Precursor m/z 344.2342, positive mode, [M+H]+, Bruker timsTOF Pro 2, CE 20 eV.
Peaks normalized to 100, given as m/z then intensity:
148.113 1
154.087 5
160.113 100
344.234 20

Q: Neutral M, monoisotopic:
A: 343.2260
Q: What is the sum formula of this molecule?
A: C20H29N3O2
Q: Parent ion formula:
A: C20H30N3O2+
Q: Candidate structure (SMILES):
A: CN(Cc1ccccc1N1CCCC1)C(=O)CNC(=O)C1CCCC1
